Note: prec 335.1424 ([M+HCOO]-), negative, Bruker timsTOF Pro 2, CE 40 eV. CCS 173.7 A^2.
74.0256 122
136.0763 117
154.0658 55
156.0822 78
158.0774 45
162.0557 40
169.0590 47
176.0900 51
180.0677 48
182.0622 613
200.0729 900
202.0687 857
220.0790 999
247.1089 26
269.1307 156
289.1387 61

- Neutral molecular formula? C13H20F2N2O3
- what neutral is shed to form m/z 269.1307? CH3FO2
- Predicted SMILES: O=C(NCC(=O)N1CCOCC1)C1CCC(F)(F)CC1
